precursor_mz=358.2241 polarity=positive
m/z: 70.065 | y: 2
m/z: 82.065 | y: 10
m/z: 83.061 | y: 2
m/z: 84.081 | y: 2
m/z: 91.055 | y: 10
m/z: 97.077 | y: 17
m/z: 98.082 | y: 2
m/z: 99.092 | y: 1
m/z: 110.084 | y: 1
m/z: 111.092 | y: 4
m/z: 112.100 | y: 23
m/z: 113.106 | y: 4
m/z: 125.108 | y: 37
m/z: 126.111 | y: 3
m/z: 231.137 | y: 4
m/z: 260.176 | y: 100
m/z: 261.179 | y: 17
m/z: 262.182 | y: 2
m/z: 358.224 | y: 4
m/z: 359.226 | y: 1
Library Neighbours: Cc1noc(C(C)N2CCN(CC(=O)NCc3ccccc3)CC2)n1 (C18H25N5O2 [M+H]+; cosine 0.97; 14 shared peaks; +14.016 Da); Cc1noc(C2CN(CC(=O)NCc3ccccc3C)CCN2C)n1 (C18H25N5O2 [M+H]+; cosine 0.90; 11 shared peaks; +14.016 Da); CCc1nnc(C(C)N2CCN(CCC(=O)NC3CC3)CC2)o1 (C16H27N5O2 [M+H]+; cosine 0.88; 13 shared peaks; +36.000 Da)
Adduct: [M+H]+
Neutral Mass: 357.2165
Candidate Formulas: C10H29FN9O2P (+0.7 ppm), C19H27N5O2 (+1.0 ppm), C13H33Cl2N7 (-1.8 ppm); 29 CHNOPSFCl formulas within 10 ppm
Formula: C19H27N5O2
Name: N-benzyl-2-{4-[1-(3-ethyl-1,2,4-oxadiazol-5-yl)ethyl]piperazin-1-yl}acetamide
Smiles: CCc1noc(C(C)N2CCN(CC(=O)NCc3ccccc3)CC2)n1
Instrument: Bruker timsTOF Pro 2
Collision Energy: stepped 20/40/60 eV
Ccs: 196.0
